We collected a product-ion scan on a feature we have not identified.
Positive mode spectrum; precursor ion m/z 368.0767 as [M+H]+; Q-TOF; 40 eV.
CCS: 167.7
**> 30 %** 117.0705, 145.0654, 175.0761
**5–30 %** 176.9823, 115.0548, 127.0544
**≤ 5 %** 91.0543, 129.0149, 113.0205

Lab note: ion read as [M+H]+, so M = 368.0767 - 1.0073 = 367.0694 Da.
Accurate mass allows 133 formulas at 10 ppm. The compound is C17H15F2NO4S (+1.2 ppm, 10 rings plus double bonds).
Taking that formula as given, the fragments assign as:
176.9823 C6H3F2O2S+, loss of C11H13NO2
127.0544 C10H7+, loss of C7H9F2NO4S
91.0543 C7H7+, loss of C10H9F2NO4S; benzyl/tropylium
Substructure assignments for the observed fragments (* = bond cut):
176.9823 *S(=O)(=O)c1ccc(F)cc1F
This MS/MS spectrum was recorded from O=S(=O)(c1ccc(F)cc1F)N1CCCC1c1ccc2c(c1)OCO2, which has the formula C17H15F2NO4S.
